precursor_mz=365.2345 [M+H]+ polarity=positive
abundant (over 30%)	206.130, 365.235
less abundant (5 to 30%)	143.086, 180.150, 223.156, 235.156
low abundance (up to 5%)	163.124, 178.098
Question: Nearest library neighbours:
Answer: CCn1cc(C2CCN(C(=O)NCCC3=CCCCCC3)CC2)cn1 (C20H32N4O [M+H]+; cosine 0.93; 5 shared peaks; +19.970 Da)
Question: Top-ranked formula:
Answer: C22H28N4O
Question: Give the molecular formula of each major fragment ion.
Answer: 235.156 C12H19N4O+, 223.156 C11H19N4O+, 206.130 C11H16N3O+, 180.150 C10H18N3+, 143.086 C11H11+
Question: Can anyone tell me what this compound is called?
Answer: N-{1H,1aH,2H,3H,7bH-cyclopropa[a]naphthalen-1-yl}-4-(1-ethyl-1H-pyrazol-4-yl)piperidine-1-carboxamide
Question: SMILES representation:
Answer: CCn1cc(C2CCN(C(=O)NC3C4CCc5ccccc5C43)CC2)cn1
Question: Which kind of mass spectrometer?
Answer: Bruker timsTOF Pro 2
Question: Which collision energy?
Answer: 20 eV
Question: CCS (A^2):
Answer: 179.7
